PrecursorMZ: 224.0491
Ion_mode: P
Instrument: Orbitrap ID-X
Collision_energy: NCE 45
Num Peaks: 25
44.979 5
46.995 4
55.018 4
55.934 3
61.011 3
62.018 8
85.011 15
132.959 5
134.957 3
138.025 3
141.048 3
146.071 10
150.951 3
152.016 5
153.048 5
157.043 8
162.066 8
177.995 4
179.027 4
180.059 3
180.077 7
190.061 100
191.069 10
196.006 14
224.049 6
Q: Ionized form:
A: [M+H]+
Q: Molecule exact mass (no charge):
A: 223.0415
Q: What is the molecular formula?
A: C9H9N3O2S
